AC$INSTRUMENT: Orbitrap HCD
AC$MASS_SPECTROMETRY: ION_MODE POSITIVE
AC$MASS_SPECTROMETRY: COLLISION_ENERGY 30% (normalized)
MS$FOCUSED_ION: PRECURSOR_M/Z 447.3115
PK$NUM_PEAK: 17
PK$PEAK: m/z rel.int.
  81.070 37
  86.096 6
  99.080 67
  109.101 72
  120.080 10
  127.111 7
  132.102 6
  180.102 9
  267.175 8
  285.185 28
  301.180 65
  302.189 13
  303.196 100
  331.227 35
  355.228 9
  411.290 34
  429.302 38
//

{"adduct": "[M+H-H2O]+", "candidate_formulas": "C23H41ClN8 (+1.1 ppm), C27H44O6 (+2.2 ppm), C21H45N4O5P (+4.4 ppm); 27 CHNOPSFCl formulas within 5 ppm", "formula": "C27H44O6", "fragments": "429.302 C27H41O4+; 411.290 C27H39O3+; 331.227 C21H31O3+; 303.196 C19H27O3+; 301.180 C19H25O3+; 109.101 C8H13+; 99.080 C6H11O+; 81.070 C6H9+", "neutral_losses": "H2O (water) to 429.302; H4O2 (two waters) to 411.290", "class": "Lipids and lipid-like molecules > Steroids and steroid derivatives > Bile acids, alcohols and derivatives", "np_class": "Terpenoids / Steroids", "smiles": "OC12CCC(C(C)C(O)CCC(C)(C)O)C1(C)CCC1C2=CC(=O)C2CC(O)C(O)CC21C", "reported_from": "Polypodium vulgare, Polypodium virginianum, among others"}
